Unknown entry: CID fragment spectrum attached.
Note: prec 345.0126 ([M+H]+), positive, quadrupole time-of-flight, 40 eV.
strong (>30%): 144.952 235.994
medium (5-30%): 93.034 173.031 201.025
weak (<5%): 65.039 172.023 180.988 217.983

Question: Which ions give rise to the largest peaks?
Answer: 235.994 C11H7ClNOS+; 172.023 C10H6NS+
Question: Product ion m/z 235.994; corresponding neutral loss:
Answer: C2H7NO2S
Question: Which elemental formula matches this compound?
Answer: C13H13ClN2O3S2
Question: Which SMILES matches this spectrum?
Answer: CN(C)S(=O)(=O)c1ccc(NC(=O)c2cc(Cl)cs2)cc1
